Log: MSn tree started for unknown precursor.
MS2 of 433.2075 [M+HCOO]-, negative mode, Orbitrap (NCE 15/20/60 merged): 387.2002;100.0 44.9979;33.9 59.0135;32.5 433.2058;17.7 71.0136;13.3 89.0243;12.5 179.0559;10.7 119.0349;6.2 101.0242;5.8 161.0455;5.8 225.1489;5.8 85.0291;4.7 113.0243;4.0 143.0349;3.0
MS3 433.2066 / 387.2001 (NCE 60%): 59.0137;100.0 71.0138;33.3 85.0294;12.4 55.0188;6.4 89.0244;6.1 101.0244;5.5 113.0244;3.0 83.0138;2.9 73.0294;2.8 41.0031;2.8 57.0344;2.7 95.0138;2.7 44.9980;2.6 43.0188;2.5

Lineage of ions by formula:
C20H33O10-, minus CH2O2 gives C19H31O8-
Question: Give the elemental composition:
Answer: C19H32O8
Question: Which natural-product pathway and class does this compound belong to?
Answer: Terpenoids / Apocarotenoids
Question: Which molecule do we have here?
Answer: icariside B5
Question: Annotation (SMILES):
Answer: CC1=CC(=O)CC(C)(C)C1(O)CCC(C)OC1OC(CO)C(O)C(O)C1O
Question: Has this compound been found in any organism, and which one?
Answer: Sarcandra glabra, Camellia sinensis
